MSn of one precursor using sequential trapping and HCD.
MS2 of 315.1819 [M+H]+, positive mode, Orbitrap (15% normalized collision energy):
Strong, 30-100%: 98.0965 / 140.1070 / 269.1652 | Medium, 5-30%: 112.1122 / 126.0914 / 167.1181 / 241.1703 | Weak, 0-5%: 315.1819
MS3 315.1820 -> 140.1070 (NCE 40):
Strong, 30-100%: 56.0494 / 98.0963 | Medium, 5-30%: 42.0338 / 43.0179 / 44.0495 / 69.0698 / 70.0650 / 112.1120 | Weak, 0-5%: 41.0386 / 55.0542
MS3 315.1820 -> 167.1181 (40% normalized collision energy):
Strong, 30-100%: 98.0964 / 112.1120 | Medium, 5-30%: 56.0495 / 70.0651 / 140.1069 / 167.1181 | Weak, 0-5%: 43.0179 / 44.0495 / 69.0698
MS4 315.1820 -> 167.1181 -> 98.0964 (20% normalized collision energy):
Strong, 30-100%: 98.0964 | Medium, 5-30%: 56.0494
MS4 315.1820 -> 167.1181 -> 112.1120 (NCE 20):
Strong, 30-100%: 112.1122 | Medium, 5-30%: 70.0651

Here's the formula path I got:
C17H23N4O2+ -(C9H9N3O)-> C8H14NO+
{"formula": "C17H22N4O2", "smiles": "C1CC(C)CCN1C(=O)Cn1cc(C(O)c2ccccc2)nn1"}
